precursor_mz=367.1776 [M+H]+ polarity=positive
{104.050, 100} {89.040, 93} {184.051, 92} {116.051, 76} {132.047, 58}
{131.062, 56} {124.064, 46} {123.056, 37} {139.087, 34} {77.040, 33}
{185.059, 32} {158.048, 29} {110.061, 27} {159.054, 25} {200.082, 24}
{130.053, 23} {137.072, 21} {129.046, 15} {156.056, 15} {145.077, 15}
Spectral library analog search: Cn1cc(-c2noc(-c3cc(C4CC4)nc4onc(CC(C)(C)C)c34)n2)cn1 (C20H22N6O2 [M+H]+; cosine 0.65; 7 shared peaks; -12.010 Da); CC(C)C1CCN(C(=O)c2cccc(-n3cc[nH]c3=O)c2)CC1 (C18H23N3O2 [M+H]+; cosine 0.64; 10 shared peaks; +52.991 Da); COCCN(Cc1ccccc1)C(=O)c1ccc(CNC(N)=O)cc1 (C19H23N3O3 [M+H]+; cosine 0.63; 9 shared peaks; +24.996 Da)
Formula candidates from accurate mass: C11H24FN8O3P (+2.8 ppm), C20H22N4O3 (+3.1 ppm), C10H20F2N10O3 (+4.2 ppm), C12H26N6O5S (+4.9 ppm); 62 CHNOPSFCl formulas within 10 ppm
Anyone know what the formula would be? C20H22N4O3
Major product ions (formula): 184.051 C10H6N3O+, 139.087 C7H11N2O+, 131.062 C8H7N2+, 124.064 C6H8N2O+, 123.056 C6H7N2O+
Can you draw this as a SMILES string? CCCc1noc2nc(C3CC3)cc(C(=O)N(C)c3ncccc3OC)c12
Known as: 6-cyclopropyl-N-(3-methoxypyridin-2-yl)-N-methyl-3-propyl-[1,2]oxazolo[5,4-b]pyridine-4-carboxamide
Which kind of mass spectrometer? Bruker timsTOF Pro 2
Collision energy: 60 eV
CCS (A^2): 184.3
